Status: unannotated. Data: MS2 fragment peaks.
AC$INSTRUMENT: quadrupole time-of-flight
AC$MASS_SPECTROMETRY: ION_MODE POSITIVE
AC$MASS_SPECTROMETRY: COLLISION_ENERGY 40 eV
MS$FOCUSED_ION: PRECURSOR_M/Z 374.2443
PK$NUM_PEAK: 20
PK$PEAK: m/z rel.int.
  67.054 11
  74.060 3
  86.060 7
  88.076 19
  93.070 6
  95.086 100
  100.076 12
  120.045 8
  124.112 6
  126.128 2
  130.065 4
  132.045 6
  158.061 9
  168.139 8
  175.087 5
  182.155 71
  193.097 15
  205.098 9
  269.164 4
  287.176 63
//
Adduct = [M+H]+
Formula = C21H31N3O3
Smiles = N#Cc1ccc(OCC(O)CNCC2(N3CCOCC3)CCCCC2)cc1
